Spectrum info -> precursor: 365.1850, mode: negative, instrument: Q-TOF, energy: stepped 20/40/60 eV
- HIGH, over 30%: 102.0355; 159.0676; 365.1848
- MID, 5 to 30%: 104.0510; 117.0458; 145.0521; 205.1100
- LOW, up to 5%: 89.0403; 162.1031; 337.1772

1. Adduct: [M-H]-
2. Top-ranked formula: C18H22N8O
3. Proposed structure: CC(C)c1nnc2n1CC(NC(=O)Cn1nnc(-c3ccccc3)n1)CC2
